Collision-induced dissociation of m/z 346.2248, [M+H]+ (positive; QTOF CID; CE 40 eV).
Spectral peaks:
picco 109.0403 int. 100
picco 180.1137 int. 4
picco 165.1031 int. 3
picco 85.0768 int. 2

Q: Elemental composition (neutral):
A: C18H27N5O2
Q: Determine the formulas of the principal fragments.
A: 180.1137 C9H14N3O+; 109.0403 C5H5N2O+
Q: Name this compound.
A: 1-tert-butyl-N-[1-(3-cyclopropyl-1,2,4-oxadiazol-5-yl)-2-methylpropyl]-3-methyl-1H-pyrazole-4-carboxamide
Q: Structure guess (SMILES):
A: Cc1nn(C(C)(C)C)cc1C(=O)NC(c1nc(C2CC2)no1)C(C)C
